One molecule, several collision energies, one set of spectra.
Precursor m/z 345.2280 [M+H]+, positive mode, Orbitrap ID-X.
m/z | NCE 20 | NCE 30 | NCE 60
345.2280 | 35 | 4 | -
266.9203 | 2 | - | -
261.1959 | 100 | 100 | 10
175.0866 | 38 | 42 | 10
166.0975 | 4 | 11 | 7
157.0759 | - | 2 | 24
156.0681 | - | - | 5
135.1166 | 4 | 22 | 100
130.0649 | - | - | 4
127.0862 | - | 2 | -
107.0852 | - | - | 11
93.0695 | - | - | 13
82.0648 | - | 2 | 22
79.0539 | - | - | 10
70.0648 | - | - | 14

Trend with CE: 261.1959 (C16H25N2O+) dominant early, 135.1166 (C10H15+) dominant late.
{"fragments": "261.1959 C16H25N2O+; 166.0975 C8H12N3O+; 135.1166 C10H15+; 107.0852 C8H11+; 93.0695 C7H9+; 82.0648 C5H8N+; 70.0648 C4H8N+", "formula": "C19H28N4O2", "smiles": "Cc1nc(C2CCCN2CC(=O)NC2C3CC4CC(C3)CC2C4)no1"}
